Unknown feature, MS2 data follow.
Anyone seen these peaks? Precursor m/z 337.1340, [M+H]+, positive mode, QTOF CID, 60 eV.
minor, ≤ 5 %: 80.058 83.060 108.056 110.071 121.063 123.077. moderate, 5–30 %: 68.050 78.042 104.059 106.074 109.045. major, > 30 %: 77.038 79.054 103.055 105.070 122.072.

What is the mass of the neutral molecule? 336.1256
Fragment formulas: 105.070 C8H9+, 79.054 C6H7+, 77.038 C6H5+
The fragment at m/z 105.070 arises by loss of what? C7H12N4O3S
Provide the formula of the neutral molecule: C15H20N4O3S
What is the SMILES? CCc1ccccc1S(=O)(=O)NCc1nnc(C2CCOC2)[nH]1
